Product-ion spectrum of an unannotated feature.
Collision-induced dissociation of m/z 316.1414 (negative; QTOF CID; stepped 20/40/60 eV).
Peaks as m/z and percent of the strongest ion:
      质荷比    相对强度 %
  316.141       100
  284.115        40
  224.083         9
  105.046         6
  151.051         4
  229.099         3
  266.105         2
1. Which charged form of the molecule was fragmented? [M-H]-
2. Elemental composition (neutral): C15H19N5O3
3. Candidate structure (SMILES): COc1nc(C)ccc1C(=O)N1CC(OC)C(c2c[nH]nn2)C1
